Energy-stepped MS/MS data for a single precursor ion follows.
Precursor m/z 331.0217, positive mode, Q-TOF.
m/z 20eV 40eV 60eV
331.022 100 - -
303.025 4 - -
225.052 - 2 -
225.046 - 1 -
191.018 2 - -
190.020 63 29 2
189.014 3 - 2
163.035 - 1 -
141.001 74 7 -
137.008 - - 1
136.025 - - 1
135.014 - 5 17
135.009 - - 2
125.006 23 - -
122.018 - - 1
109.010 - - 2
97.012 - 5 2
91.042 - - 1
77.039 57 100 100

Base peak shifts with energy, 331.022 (C15H11N2O3S2+) first, then 77.039 (C6H5+) at the top of the ramp.
{"adduct": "[M+H-NH3]+", "fragments": "190.020 C9H6N2OS+; 141.001 C6H5O2S+; 135.014 C7H5NS+; 125.006 C6H5OS+; 77.039 C6H5+", "formula": "C15H13N3O3S2", "smiles": "c1ccc(S(=O)(=O)N(CC(N)=O)c2nc3ccccc3s2)cc1"}
